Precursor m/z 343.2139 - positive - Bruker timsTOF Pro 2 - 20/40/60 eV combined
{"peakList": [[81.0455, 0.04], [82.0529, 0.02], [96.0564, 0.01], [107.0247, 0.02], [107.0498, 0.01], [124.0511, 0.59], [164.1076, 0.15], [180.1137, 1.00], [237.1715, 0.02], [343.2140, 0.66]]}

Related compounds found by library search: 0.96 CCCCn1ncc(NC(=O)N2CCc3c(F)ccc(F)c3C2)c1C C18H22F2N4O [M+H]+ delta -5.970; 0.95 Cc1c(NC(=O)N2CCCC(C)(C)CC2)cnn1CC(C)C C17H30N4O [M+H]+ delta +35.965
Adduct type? [M+H]+
Formula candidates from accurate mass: C19H26N4O2 (+3.1 ppm), C13H28F2N4O4 (-3.6 ppm), C19H34OS2 (+4.4 ppm), C9H30N10S2 (-8.8 ppm), C12H31FN6S2 (+8.9 ppm); 32 CHNOPSFCl formulas within 10 ppm
Determine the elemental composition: C19H26N4O2
Elucidated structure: CCCCn1ncc(NC(=O)N2Cc3ccccc3OCC2C)c1C
